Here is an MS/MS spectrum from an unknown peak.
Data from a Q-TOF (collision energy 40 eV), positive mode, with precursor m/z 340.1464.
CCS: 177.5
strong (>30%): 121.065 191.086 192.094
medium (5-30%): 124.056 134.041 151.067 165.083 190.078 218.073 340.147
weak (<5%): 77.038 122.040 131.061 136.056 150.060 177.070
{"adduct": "[M+H]+", "formula": "C19H18FN3O2", "smiles": "COc1ccc(CC(=O)Nc2c(-c3ccc(F)cc3)ncn2C)cc1"}
